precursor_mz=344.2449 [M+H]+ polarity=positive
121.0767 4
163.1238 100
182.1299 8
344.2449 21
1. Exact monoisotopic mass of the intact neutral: 343.2372
2. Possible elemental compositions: C19H29N5O (+1.2 ppm), C18H33NO5 (+5.1 ppm), C13H31F2N5O3 (-5.5 ppm), C16H33N5OS (-8.6 ppm), C19H34FNOS (+9.1 ppm); 12 CHNOPSFCl formulas within 10 ppm
3. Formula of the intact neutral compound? C19H29N5O
4. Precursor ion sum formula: C19H30N5O+
5. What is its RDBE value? 8
6. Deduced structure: c1(CC(=O)NC2CCCc3cn(C(C)C)nc32)c(C)nn(CC)c1C
7. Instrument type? Bruker timsTOF Pro 2
8. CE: 20 eV
9. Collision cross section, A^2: 187.9
